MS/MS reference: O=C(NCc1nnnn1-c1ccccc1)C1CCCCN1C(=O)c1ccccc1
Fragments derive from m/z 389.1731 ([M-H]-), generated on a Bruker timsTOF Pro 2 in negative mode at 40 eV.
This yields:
+++ [30-100%] at m/z 117.046.
++ [5-30%] at m/z 120.045 [C7H6NO-], 92.051 [C6H6N-], 173.059.
+ [0-5%] at m/z 121.030 [C7H5O2-], 225.103 [C14H13N2O-], 227.118 [C14H15N2O-], 213.102 [C13H13N2O-].
